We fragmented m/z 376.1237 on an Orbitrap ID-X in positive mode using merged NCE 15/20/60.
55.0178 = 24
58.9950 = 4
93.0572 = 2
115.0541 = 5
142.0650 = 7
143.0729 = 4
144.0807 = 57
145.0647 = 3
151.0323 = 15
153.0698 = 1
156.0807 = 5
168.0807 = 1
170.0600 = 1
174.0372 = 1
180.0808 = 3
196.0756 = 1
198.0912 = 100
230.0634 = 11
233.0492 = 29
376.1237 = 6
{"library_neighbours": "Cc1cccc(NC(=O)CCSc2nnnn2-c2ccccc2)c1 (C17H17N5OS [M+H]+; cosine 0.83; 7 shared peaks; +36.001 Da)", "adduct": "[M+H]+", "formula": "C20H17N5OS", "rdbe": "15", "groups": "amide, thioether, benzene ring", "smiles": "O=C(CCSc1nnnn1-c1ccccc1)Nc1cccc2ccccc12"}
